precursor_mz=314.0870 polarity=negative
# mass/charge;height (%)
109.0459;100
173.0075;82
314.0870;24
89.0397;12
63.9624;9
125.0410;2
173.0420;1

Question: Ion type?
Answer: [M-H]-
Question: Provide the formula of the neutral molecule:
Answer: C14H18FNO4S
Question: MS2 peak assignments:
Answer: 173.0075 C7H6FO2S-, 109.0459 C7H6F-, 89.0397 C7H5-, 63.9624 O2S-
Question: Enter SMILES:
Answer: Cc1cc(F)ccc1S(=O)(=O)N1CCC(C)CC1C(=O)O
Question: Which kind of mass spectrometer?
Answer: Orbitrap ID-X, MSn scans merged into one pseudo-MS2
Question: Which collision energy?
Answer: stepped or merged NCE 20/30/40/60
